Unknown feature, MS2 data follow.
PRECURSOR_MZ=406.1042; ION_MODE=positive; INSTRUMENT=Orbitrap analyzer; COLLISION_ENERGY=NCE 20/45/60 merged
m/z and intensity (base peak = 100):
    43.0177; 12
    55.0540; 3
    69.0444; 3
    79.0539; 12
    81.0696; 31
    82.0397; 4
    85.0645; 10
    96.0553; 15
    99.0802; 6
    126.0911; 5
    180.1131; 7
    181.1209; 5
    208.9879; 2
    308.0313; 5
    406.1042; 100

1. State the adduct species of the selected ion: [M+H]+
2. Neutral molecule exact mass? 405.0970
3. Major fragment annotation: 308.0313 C10H9F3N3O3S+, 180.1131 C9H14N3O+, 99.0802 C6H11O+, 96.0553 C4H6N3+, 85.0645 C5H9O+, 81.0696 C6H9+, 79.0539 C6H7+, 43.0177 C2H3O+
4. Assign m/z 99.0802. C6H11O+
5. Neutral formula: C16H18F3N3O4S
6. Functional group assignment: aniline nitrogen, sulfonamide, benzene ring, pyrazole, trifluoromethyl
7. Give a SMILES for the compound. c1c(NS(=O)(=O)c2ccc(OC(F)(F)F)cc2)cnn1CC1CCCCO1
